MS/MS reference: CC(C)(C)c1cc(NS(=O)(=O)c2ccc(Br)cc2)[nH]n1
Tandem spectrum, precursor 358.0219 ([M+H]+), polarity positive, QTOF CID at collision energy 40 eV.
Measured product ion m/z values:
short: 94.065 [C6H8N+], 96.057, 109.088, 208.971, 235.982, 358.025 [C13H17BrN3O2S+]
medium: 83.048, 138.103 [C7H12N3+], 157.063, 198.103, 213.127
tall: 124.087 [C6H10N3+], 139.111
Collision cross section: 178.5
